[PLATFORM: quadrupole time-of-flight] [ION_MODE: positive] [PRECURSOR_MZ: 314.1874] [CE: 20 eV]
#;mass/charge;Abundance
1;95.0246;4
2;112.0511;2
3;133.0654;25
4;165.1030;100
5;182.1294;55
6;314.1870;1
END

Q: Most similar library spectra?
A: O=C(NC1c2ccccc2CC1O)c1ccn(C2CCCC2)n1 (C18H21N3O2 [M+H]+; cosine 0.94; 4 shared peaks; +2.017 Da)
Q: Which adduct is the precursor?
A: [M+H]+
Q: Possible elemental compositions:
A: C11H23N9S (+1.3 ppm), C18H23N3O2 (+3.5 ppm), C13H21F2N7 (-8.1 ppm); 26 CHNOPSFCl formulas within 10 ppm
Q: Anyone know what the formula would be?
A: C18H23N3O2
Q: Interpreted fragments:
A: 182.1294 C9H16N3O+, 165.1030 C9H13N2O+, 133.0654 C9H9O+, 95.0246 C4H3N2O+
Q: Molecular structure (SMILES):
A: CCC(CC)n1ccc(C(=O)NC2c3ccccc3CC2O)n1
Q: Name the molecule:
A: N-[(1S,2R)-2-hydroxy-2,3-dihydro-1H-inden-1-yl]-1-(pentan-3-yl)-1H-pyrazole-3-carboxamide
